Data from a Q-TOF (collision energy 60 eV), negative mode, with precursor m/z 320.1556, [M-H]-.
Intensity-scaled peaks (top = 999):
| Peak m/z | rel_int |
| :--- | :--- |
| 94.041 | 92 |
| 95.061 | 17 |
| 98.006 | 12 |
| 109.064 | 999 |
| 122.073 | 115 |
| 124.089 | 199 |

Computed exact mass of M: 321.1623
Precursor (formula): C15H22N5OS-
Label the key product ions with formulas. 124.089 C6H10N3-; 122.073 C6H8N3-; 94.041 C4H4N3-
Which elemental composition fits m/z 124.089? C6H10N3-
Interpret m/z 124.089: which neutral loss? C9H12N2OS
Candidate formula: C15H23N5OS
Sum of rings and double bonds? 7
What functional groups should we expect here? urea, pyrazole, thiazole
SMILES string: CCc1cc(NC(=O)NC(C)(CC)c2nc(C)cs2)n(C)n1
Annotated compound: 3-(3-ethyl-1-methyl-1H-pyrazol-5-yl)-1-[2-(4-methyl-1,3-thiazol-2-yl)butan-2-yl]urea
